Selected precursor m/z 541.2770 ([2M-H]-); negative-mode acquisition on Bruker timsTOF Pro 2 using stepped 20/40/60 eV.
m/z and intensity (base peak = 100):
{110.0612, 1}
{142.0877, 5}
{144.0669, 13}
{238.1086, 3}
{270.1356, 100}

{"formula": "C13H21NO5", "fragments": "270.1356 C13H20NO5-, 144.0669 C6H10NO3-, 142.0877 C7H12NO2-", "rdbe": "4", "smiles": "COC1(CC(=O)N2CCC(O)(C(=O)O)CC2)CCC1"}
